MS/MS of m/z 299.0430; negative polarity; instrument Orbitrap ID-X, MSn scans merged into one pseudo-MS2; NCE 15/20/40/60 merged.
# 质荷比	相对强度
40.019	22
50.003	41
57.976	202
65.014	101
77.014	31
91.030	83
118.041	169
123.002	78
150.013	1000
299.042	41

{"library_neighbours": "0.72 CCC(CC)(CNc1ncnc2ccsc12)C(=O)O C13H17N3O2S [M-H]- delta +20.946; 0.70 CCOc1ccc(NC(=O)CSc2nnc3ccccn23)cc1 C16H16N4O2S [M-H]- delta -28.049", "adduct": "[M-H]-", "candidate_formulas": "C14H12N4S2 (-0.2 ppm), C7H14Cl2N6O3 (-0.6 ppm), C19H6F2N2 (+1.2 ppm), C11H13FN4OS2 (-4.0 ppm); 31 CHNOPSFCl formulas within 5 ppm", "formula": "C14H12N4S2", "fragments": "150.013 C6H4N3S-, 57.976 CNS-", "smiles": "c1cc(C)ccc1NC(=S)Nc1ccc2nsnc2c1", "name": "1-(2,1,3-benzothiadiazol-5-yl)-3-(4-methylphenyl)thiourea"}
